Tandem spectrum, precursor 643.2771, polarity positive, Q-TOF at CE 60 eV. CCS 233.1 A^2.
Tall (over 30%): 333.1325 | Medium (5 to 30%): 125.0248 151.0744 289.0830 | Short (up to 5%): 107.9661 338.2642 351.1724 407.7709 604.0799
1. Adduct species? [2M+Na]+
2. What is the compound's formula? C17H18N4O2
3. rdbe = 11
4. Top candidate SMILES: COc1ccc(CN(C)c2ccc3nccnc3n2)c(OC)c1
